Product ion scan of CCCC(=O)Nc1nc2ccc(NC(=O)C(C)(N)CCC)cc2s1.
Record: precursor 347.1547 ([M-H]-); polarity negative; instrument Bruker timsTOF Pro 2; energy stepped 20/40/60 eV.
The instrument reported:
135.002	2%
136.012	5%
162.014	3% (C7H4N3S-)
163.022	8%
164.005	19%
165.014	3%
233.064	5%
250.102	5% (C12H16N3OS-)
260.084	2%
277.113	45% (C13H17N4OS-)
347.154	100% (C17H23N4O2S-)
CCS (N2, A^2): 279.9
